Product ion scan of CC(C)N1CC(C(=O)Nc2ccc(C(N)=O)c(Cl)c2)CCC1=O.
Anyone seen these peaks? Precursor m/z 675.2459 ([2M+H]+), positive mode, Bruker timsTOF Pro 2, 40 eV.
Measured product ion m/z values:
72.081 (8), 168.103 (3), 171.033 (5), 279.053 (7), 338.126 (100)
